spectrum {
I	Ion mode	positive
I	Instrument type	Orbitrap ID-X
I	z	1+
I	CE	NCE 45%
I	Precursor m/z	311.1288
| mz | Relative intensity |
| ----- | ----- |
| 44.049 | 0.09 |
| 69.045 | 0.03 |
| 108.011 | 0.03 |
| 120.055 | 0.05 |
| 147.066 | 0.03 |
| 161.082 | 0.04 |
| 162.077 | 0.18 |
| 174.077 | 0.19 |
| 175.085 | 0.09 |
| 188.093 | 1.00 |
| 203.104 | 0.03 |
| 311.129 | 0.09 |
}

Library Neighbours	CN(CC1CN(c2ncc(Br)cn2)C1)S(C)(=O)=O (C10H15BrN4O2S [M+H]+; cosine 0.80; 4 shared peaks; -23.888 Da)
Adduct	[M+H]+
Neutral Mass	310.1212
Formula	C12H18N6O2S
Fragments	188.093 C9H10N5+, 174.077 C8H8N5+, 162.077 C7H8N5+
Rdbe	7
Smiles	CCCS(=O)(=O)NCCNc1ccc(-n2cccn2)nn1
